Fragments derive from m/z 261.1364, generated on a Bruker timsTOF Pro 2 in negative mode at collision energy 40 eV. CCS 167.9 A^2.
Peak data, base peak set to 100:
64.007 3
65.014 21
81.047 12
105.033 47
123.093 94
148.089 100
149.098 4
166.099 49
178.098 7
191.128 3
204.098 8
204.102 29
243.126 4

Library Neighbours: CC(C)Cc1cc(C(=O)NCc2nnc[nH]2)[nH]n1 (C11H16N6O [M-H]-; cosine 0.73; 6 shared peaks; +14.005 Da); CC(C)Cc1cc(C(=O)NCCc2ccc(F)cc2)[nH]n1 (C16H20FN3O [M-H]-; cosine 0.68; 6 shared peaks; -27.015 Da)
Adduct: [M-H]-
Neutral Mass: 262.1430
Formula: C13H18N4O2
Precursor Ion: C13H17N4O2-
Fragments: 166.099 C8H12N3O-; 148.089 C8H10N3-; 123.093 C7H11N2-
Groups: amide; pyrazole; alkyne
Smiles: n1[nH]c(C(=O)NC(CC#C)C(N)=O)cc1CC(C)C
Name: 2-{[3-(2-methylpropyl)-1H-pyrazol-5-yl]formamido}pent-4-ynamide
